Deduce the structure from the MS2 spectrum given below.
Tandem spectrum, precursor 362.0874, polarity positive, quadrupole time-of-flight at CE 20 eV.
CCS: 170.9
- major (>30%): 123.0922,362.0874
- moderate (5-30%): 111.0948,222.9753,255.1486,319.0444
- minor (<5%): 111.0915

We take [M+H]+, so the intact neutral weighs 362.0874 - 1.0073 = 361.0801 Da.
Elemental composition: C17H20BrN3O, +3.2 ppm, RDBE 9.
Formulas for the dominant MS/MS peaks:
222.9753 C10H8BrO+, loss of C7H13N3
123.0922 C7H11N2+, loss of C10H10BrNO
111.0915 C6H11N2+, loss of C11H10BrNO
Suggested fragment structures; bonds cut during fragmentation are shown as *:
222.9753 *CC1=Cc2cc(Br)ccc2OC1
123.0922 *Cc1c(C)nn(C)c1C
111.0915 *c1c(C)nn(C)c1C
Our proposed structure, Cc1nn(C)c(C)c1CNCC1=Cc2cc(Br)ccc2OC1, matches the formula C17H20BrN3O.
